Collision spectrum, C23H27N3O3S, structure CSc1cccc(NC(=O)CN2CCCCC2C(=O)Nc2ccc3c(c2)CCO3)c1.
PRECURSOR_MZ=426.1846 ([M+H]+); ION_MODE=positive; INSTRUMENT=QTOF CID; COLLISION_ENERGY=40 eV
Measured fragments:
mz <- c(84.081, 96.081, 148.076, 235.126, 259.144, 263.122, 265.120)
intensity <- c(30, 99, 8, 3, 3, 100, 8)
assignment <- c("C5H10N+", "C6H10N+", "C9H10NO+", "C13H19N2S+", "C15H19N2O2+", "C14H19N2OS+", NA)
CCS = 207.0
